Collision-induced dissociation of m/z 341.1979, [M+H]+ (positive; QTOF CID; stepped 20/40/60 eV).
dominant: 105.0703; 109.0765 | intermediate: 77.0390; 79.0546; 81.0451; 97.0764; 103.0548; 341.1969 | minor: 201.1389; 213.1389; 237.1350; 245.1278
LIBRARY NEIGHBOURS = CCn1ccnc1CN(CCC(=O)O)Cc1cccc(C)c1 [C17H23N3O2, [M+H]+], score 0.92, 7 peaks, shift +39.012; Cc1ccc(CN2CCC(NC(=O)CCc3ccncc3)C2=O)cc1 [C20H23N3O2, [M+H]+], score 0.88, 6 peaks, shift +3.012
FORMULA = C19H24N4O2
FRAGMENTS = 201.1389 C13H17N2+, 109.0765 C6H9N2+, 105.0703 C8H9+, 103.0548 C8H7+, 97.0764 C5H9N2+, 81.0451 C4H5N2+, 79.0546 C6H7+, 77.0390 C6H5+
SMILES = CCn1cc(CNC(=O)C2CC(=O)N(Cc3ccc(C)cc3)C2)cn1
